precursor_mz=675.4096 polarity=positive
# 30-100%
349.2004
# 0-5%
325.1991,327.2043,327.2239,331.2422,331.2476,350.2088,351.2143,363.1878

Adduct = [2M+Na]+
Formula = C19H26N4O
Instrument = Bruker timsTOF Pro 2
Collision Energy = 20 eV
Ccs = 259.5
